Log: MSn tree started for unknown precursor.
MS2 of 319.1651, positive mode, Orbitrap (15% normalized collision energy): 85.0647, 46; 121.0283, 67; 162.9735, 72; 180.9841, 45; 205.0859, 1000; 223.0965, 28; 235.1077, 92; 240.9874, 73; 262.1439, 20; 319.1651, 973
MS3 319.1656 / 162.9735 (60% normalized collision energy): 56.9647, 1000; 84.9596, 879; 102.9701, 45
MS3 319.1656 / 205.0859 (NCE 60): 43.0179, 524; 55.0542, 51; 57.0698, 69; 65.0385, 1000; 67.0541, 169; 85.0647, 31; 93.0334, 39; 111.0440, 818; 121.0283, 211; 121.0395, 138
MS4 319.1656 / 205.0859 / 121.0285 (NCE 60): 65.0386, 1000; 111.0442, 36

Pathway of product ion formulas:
C17H23N2O4+, minus C5H10N2O gives C12H13O3+, minus C5H8O gives C7H5O2+
So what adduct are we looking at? [M+H]+
Elemental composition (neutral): C17H22N2O4
What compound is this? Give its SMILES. c1(C(=O)N2CCN(C)C(=O)C2)cccc(OCC2CCCO2)c1
